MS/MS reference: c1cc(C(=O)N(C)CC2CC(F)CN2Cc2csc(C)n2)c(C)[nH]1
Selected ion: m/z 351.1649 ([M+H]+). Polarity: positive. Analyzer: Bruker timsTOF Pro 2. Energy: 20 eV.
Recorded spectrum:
strong (>30%): 213.086 244.128 351.165
medium (5-30%): 108.045
weak (<5%): 193.080 331.159
